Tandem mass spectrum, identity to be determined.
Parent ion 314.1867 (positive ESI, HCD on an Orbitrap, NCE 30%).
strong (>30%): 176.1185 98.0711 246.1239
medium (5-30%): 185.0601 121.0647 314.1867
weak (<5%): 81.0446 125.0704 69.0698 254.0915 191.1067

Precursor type [M+H]+; M(neutral) = 314.1867 - 1.0073 = 313.1794 Da.
At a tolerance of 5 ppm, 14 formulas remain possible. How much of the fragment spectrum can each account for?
C11H23N9S -0.9 ppm, 93%
C18H23N3O2 +1.3 ppm, 98%
C8H21F2N9O2 +2.5 ppm, 92%
Flag: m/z 121.0647 has no C11H23N9S-derived formula; C18H23N3O2 gives C8H9O+.
The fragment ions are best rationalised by C18H23N3O2 (delta +1.3 ppm, RDBE 9).
The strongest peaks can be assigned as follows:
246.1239 C13H16N3O2+, loss of C5H8
176.1185 C10H14N3+, loss of C8H10O2
121.0647 C8H9O+, loss of C10H15N3O
98.0711 C4H8N3+, loss of C14H16O2
81.0446 C4H5N2+, loss of C14H19NO2
Note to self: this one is COc1cccc(CC(=O)Nc2cnn(C3CCCC3)c2C)c1, C18H23N3O2.
